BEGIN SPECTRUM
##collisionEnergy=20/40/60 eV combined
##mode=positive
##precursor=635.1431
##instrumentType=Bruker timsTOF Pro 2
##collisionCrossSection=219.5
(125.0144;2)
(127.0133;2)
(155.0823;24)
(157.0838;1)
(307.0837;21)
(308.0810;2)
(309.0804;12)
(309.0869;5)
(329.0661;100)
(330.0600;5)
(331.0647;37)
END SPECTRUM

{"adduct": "[2M+Na]+", "neutral_mass": "306.0771", "formula": "C15H15ClN2O3", "precursor_ion": "C30H30Cl2N4NaO6+", "fragments": "329.0661 C15H15ClN2NaO3+; 155.0823 C7H11N2O2+", "rdbe": "9", "smiles": "O=C1CC(N(C(=O)Cc2ccccc2Cl)C2CC2)C(=O)N1", "name": "2-(2-chlorophenyl)-N-cyclopropyl-N-(2,5-dioxopyrrolidin-3-yl)acetamide"}
